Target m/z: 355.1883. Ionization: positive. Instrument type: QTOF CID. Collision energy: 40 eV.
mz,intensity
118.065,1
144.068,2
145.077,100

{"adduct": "[M+H]+", "neutral_mass": "354.1804", "formula": "C18H22N6O2", "fragments": "145.077 C9H9N2+", "name": "N-[3-(3-methyl-1,2,4-oxadiazol-5-yl)-1-[(1-methyl-1H-1,3-benzodiazol-5-yl)methyl]pyrrolidin-3-yl]acetamide", "smiles": "CC(=O)NC1(c2nc(C)no2)CCN(Cc2ccc3c(c2)ncn3C)C1"}
